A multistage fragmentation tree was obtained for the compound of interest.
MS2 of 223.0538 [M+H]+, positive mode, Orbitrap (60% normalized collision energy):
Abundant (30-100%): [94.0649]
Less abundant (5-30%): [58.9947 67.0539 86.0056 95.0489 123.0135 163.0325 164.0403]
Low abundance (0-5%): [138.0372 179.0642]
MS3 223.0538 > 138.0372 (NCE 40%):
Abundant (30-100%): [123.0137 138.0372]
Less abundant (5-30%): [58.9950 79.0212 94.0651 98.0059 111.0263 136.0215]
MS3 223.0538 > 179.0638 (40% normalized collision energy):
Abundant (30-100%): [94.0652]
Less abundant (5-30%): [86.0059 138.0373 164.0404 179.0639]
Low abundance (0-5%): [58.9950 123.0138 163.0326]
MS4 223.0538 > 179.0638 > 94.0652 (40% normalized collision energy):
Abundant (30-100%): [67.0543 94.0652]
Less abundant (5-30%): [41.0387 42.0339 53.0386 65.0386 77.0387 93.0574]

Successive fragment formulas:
C10H11N2O2S+ -(CO2)-> C9H11N2S+ -(C3H3NS)-> C6H8N+
1. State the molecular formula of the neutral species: C10H10N2O2S
2. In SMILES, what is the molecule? Cc1cc(C(=O)O)c(C)n1-c1nccs1
